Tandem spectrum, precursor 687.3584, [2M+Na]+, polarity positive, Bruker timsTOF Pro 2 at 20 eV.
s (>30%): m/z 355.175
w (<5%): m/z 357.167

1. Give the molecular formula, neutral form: C17H24N4O3
2. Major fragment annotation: 355.175 C17H24N4NaO3+
